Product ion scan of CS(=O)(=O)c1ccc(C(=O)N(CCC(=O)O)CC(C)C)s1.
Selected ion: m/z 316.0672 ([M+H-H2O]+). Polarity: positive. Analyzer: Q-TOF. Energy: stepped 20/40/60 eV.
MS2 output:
68.980	3
69.988	7
97.983	25
109.981	2	C5H2OS+
109.985	3
110.096	4	C7H12N+
125.975	4
126.985	16
188.968	100	C6H5O3S2+
190.965	10
274.057	32	C11H16NO3S2+
316.067	6	C13H18NO4S2+
CCS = 171.1
